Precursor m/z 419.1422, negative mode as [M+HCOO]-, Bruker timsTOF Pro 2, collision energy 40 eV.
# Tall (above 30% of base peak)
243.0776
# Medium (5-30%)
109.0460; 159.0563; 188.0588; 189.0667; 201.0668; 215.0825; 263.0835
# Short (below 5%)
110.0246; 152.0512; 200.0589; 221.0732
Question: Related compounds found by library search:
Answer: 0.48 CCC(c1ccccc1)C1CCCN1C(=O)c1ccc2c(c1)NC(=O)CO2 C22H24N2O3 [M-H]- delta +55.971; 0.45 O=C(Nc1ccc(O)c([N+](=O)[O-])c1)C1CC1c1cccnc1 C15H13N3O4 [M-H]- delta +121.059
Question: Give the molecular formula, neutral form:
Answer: C20H20F2N2O3
Question: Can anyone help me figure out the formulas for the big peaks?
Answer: 263.0835 C13H12FN2O3-; 243.0776 C13H11N2O3-; 215.0825 C12H11N2O2-; 201.0668 C11H9N2O2-; 189.0667 C10H9N2O2-
Question: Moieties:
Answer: amide, alcohol, benzene ring, pyrrolidine, aryl fluoride
Question: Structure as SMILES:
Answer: CC(=O)Nc1ccc(F)c(C(=O)N2CCC(O)(Cc3ccc(F)cc3)C2)c1
